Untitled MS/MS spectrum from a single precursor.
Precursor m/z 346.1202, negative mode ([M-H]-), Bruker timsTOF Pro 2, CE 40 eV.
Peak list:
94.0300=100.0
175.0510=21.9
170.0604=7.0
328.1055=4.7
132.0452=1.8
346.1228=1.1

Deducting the [M-H]- adduct from the precursor gives 346.1202 + 1.0073 = 347.1275 Da.
10 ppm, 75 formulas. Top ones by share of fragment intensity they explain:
C20H17N3O3 +1.4 ppm, 100%
C10H15F2N9O3 +2.5 ppm, 100%
C12H21N5O5S +3.3 ppm, 100%
Coverage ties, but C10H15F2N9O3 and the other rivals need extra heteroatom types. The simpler C20H17N3O3 is right (+1.4 ppm; RDBE 14).
Taking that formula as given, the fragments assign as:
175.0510 C9H7N2O2-, loss of C11H9NO
170.0604 C11H8NO-, loss of C9H8N2O2
94.0300 C5H4NO-, loss of C15H12N2O2
ID: Cc1c(NC(=O)c2cccc(Oc3ccncc3)c2)cccc1C(N)=O  FORMULA: C20H17N3O3
